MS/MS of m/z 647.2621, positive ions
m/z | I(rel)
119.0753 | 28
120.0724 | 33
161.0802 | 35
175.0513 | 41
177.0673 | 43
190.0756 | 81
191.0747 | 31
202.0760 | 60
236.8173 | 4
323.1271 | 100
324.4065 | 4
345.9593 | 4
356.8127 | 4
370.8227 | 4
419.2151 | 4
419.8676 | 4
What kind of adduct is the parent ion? [2M+H]+
Composition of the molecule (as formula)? C18H17N3O3
Determine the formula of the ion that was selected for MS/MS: C36H35N6O6+
What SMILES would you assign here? O=C1COc2cc(NC3CCN(c4ccccc4)C3=O)ccc2N1
MS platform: Bruker timsTOF Pro 2
Which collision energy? 60 eV
CCS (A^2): 253.3
